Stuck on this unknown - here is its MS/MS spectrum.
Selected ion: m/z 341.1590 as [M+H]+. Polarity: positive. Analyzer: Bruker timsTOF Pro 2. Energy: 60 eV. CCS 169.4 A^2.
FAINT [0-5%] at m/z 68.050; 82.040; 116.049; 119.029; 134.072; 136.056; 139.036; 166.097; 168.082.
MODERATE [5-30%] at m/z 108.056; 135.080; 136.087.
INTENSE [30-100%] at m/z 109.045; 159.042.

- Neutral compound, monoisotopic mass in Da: 340.1511
- State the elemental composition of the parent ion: C16H20F3N4O+
- List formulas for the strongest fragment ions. 159.042 C8H6F3+; 139.036 C8H5F2+; 136.087 C7H10N3+; 109.045 C7H6F+; 108.056 C5H6N3+
- What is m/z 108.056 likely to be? C5H6N3+
- What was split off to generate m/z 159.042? C8H14N4O
- Which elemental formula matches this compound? C16H19F3N4O
- Rings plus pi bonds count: 8
- What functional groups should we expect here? methoxy; secondary amine; benzene ring; trifluoromethyl
- SMILES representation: COCc1nc2n(n1)CCCC2NCc1ccccc1C(F)(F)F
- Library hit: 2-(methoxymethyl)-N-{[2-(trifluoromethyl)phenyl]methyl}-5H,6H,7H,8H-[1,2,4]triazolo[1,5-a]pyridin-8-amine
